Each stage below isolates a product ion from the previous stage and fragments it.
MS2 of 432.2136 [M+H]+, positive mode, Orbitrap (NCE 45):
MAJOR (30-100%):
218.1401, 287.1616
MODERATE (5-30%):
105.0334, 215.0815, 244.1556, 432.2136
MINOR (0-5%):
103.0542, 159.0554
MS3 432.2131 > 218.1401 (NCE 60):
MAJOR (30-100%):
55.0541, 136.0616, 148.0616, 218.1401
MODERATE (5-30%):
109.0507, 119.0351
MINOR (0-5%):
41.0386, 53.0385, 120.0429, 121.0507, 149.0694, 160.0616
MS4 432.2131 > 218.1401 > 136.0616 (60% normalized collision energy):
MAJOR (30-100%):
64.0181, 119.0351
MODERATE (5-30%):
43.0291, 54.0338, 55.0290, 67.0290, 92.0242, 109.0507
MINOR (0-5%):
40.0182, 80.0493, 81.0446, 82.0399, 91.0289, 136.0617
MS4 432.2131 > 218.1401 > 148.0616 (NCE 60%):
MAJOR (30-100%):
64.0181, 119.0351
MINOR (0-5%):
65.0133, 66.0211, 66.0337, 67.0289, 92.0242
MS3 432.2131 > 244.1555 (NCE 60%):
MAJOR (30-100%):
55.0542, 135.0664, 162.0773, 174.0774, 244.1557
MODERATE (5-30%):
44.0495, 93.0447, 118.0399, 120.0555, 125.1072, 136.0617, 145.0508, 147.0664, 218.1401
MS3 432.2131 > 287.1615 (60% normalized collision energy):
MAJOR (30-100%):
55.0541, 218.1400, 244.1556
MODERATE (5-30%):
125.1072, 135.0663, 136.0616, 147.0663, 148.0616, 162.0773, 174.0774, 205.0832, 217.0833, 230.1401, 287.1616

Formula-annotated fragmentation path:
C23H26N7O2+ -(C12H10N2O2)-> C11H16N5+ -(C5H10)-> C6H6N5+
C23H26N7O2+ -(C10H8N2O2)-> C13H18N5+
C23H26N7O2+ -(C9H7NO)-> C14H19N6O+
Composition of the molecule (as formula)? C23H25N7O2. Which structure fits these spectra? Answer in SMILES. O=C(NCCn1ncc2c(N3CCCCCC3)ncnc21)c1cc(-c2ccccc2)on1.
